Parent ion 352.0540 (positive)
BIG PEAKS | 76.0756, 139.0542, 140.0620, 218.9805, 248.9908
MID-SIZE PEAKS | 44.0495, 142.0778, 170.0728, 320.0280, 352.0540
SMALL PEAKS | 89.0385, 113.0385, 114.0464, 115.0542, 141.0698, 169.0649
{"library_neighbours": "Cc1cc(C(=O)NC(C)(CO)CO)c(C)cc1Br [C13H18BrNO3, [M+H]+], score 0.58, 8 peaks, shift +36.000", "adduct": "[M+H]+", "neutral_mass": "351.0470", "formula": "C16H18BrNO3", "fragments": "248.9908 C12H10BrO+, 140.0620 C11H8+, 76.0756 C3H10NO+", "smiles": "COCCNC(=O)Cc1c(OC)ccc2cc(Br)ccc12", "instrument": "Orbitrap ID-X, MSn scans merged into one pseudo-MS2", "collision_energy": "merged NCE 20/30/40/60"}
